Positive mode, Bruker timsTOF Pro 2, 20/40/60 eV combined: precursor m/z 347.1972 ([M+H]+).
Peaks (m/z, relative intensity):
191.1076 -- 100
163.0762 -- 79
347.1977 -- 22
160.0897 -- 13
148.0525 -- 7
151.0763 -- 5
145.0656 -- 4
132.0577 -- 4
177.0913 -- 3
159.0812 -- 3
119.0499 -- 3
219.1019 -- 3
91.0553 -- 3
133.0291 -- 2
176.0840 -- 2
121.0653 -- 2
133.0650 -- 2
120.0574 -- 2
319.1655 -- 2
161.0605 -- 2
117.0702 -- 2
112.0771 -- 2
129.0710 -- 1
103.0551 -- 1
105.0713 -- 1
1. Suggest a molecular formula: C19H26N2O4
2. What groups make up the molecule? amide; lactam; methoxy; benzene ring
3. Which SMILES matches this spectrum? COc1ccc(C2(C(=O)NC3CCC(=O)NC3C)CCC2)cc1OC
